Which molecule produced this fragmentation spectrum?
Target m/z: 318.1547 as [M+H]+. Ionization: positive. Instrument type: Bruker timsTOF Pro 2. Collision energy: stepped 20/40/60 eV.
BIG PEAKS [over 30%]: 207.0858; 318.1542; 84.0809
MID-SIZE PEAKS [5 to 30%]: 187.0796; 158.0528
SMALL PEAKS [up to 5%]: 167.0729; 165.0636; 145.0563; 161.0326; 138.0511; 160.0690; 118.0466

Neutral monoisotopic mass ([M+H]+): 318.1547 - 1.0073 = 317.1474 Da
Taking C13H18F3N5O from the 32 candidates at 10 ppm (+3.4 ppm error, RDBE 6).
Fragment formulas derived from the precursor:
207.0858 C7H10F3N4+, loss of C6H9NO
158.0528 C6H6F2N3+, loss of C7H13FN2O
84.0809 C5H10N+, loss of C8H9F3N4O
Best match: CN(C)c1cc(C(F)(F)F)nc(NC2CCCCNC2=O)n1 [C13H18F3N5O]
